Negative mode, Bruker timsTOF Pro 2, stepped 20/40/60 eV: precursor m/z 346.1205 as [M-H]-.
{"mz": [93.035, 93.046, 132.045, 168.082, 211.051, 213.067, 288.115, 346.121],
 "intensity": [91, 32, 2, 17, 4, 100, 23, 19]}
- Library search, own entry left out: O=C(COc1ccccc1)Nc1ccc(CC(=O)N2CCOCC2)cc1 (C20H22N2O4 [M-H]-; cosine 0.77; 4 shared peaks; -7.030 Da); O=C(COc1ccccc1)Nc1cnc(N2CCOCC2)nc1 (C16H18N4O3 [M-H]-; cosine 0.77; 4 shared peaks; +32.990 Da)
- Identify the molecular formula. C20H17N3O3
- Can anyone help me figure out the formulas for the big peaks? 213.067 C12H9N2O2-; 93.046 C5H5N2-; 93.035 C6H5O-
- List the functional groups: amide; benzene ring; pyridine
- What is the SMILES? O=C(COc1ccc(C(=O)Nc2ccccn2)cc1)Nc1ccccc1
